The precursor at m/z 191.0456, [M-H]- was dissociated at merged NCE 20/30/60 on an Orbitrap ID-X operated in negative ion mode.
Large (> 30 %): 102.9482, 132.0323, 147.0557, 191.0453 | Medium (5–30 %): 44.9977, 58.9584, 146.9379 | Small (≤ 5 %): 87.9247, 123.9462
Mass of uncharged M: 192.0535. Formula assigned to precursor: C9H7N2O3-. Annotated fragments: 147.0557 C8H7N2O-; 132.0323 C7H4N2O-; 44.9977 CHO2-. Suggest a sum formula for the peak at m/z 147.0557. C8H7N2O-. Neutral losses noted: CO2 (carbon dioxide) to 147.0557. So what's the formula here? C9H8N2O3. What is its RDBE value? 7. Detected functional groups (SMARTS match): carboxylic acid, benzene ring, imidazole. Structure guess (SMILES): Cn1c(=O)[nH]c2cc(C(=O)O)ccc21.
